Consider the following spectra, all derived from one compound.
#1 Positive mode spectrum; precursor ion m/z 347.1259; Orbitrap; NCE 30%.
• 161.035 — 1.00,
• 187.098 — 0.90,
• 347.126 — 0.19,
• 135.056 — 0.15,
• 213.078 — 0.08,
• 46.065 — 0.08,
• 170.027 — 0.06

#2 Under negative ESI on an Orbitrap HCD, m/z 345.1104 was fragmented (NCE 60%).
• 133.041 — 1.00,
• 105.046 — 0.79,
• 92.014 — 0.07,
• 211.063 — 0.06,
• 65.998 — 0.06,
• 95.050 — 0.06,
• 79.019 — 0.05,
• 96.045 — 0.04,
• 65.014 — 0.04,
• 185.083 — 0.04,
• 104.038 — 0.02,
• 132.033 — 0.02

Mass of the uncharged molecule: 346.1186 from 347.1259 as [M+H]+; 346.1177 from 345.1104 as [M-H]-.
{"formula": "C18H14N6O2", "fragments": "from the [M-H]- precursor, 211.063 C11H7N4O-; 185.083 C10H9N4-; 133.041 C7H5N2O-; 105.046 C6H5N2-; 65.014 C3HN2-", "smiles": "c1(Nc2ccc(NC(=O)c3cn[nH]c3-c3ccco3)cc2)ncccn1"}
